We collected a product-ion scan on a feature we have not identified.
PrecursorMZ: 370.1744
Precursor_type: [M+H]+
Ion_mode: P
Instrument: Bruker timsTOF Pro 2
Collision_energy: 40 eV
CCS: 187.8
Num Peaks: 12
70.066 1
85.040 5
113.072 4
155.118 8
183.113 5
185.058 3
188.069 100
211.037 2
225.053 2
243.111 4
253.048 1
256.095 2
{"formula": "C18H22F3N3O2", "smiles": "c1cc(C2C(C(=O)N3CCC(N)C3)CCC(=O)N2C)ccc1C(F)(F)F"}
